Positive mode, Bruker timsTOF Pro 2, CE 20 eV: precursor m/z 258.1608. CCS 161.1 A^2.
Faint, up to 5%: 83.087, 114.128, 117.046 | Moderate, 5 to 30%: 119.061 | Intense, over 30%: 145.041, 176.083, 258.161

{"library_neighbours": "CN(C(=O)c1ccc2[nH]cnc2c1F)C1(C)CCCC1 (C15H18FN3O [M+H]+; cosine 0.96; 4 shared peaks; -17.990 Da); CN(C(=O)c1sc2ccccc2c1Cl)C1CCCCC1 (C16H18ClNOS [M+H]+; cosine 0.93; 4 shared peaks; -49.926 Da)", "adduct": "[M+H]+", "candidate_formulas": "C7H21ClFN7 (+1.6 ppm), C12H20FN3O2 (-1.7 ppm), C15H19N3O (+2.8 ppm), C13H24NO2P (-3.7 ppm); 8 CHNOPSFCl formulas within 10 ppm", "formula": "C15H19N3O", "fragments": "176.083 C9H10N3O+, 145.041 C8H5N2O+, 119.061 C7H7N2+", "smiles": "CC(N(C)C(=O)c1ccc2[nH]cnc2c1)C1(C)CC1"}
